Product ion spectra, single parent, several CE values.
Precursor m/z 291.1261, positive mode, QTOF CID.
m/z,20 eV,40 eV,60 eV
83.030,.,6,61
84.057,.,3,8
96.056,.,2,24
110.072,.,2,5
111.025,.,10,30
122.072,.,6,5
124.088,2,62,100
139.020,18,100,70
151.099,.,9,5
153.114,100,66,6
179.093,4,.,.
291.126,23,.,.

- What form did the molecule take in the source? [M+H]+
- Which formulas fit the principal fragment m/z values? 139.020 C7H4FO2+, 111.025 C6H4FO+, 96.056 C4H6N3+, 83.030 C5H4F+
- Molecular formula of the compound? C14H15FN4O2
- What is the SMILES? n1c(C2CCN(C(=O)c3ccc(F)cc3O)C2)n[nH]c1C
- Name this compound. 5-fluoro-2-[3-(5-methyl-1H-1,2,4-triazol-3-yl)pyrrolidine-1-carbonyl]phenol
